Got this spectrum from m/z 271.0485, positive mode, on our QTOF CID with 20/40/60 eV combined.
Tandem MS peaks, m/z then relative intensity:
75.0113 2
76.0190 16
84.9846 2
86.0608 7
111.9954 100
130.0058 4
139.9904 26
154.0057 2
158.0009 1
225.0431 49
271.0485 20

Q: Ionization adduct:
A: [M+H]+
Q: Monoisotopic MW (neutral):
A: 270.0407
Q: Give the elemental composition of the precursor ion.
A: C11H12ClN2O4+
Q: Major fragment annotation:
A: 225.0431 C10H10ClN2O2+; 139.9904 C6H3ClNO+; 111.9954 C5H3ClN+; 86.0608 C4H8NO+; 76.0190 C5H2N+
Q: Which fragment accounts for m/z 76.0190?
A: C5H2N+
Q: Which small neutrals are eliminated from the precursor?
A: CH2O2 (formic acid (or H2O + CO)) to 225.0431
Q: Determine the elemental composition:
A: C11H11ClN2O4
Q: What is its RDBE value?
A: 7
Q: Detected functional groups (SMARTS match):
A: carboxylic acid; amide; pyridine; morpholine; aryl chloride
Q: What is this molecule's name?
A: 4-(5-chloropyridine-2-carbonyl)morpholine-2-carboxylic acid
Q: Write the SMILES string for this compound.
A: O=C(O)C1CN(C(=O)c2ccc(Cl)cn2)CCO1
